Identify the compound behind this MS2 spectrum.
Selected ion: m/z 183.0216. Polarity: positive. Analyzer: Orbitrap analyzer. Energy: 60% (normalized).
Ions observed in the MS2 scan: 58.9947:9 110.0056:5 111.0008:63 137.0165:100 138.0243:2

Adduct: [M+H]+. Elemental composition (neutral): C7H6N2O2S. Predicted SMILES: O=C([O-])Cc1c[n+]2ccsc2[nH]1.
